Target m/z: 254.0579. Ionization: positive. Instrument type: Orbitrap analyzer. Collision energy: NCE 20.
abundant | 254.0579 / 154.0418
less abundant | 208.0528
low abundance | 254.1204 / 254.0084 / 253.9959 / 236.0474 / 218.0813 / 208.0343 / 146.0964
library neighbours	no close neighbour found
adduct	[M+H]+
formula	C12H12ClNO3
smiles	c1c(Cl)ccc(C)c1N1CC(C(=O)O)CC1=O
name	1-(5-chloro-2-methylphenyl)-5-oxopyrrolidine-3-carboxylic acid
